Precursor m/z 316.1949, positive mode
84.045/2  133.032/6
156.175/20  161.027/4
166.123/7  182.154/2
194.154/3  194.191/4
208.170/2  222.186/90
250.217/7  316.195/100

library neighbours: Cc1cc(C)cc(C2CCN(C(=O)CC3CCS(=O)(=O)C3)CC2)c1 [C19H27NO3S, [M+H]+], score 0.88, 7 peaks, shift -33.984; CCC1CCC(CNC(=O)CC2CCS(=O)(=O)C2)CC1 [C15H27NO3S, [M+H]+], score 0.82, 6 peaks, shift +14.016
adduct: [M+H]+
neutral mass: 315.1868
candidate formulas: C14H23F2N5O (+1.8 ppm), C16H29NO3S (+2.6 ppm), C13H25N5O4 (-9.6 ppm); 14 CHNOPSFCl formulas within 10 ppm
formula: C16H29NO3S
precursor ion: C16H30NO3S+
fragments: 250.217 C16H28NO+; 222.186 C14H24NO+; 166.123 C10H16NO+; 156.175 C10H22N+; 133.032 C5H9O2S+
smiles: CC(C)(C)C1CCCN(C(=O)CC2CCS(=O)(=O)C2)CC1
instrument: Bruker timsTOF Pro 2
collision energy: stepped 20/40/60 eV
ccs: 177.0
